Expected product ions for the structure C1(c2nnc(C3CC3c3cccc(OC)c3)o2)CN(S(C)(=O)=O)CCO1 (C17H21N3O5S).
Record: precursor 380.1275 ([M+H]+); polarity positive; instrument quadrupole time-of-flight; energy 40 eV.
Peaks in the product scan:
380.127	4
270.125	64
268.109	13
243.114	11
241.097	5
231.114	4
217.098	21
201.103	3
175.076	5
173.083	20
172.076	26
164.038	9
162.067	5
150.066	5
150.022	62
147.081	10
145.065	100
136.076	3
84.045	37
72.045	14
